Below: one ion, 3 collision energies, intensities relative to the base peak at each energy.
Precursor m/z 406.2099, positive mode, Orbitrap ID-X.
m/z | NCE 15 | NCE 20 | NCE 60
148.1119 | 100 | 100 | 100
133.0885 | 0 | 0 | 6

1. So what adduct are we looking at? [M+H]+
2. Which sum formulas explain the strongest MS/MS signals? 148.1119 C10H14N+
3. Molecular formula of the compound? C22H26F3N3O
4. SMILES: CC(NC(=O)C1CNCC1c1ccc(C(F)(F)F)cc1)c1ccc(N(C)C)cc1
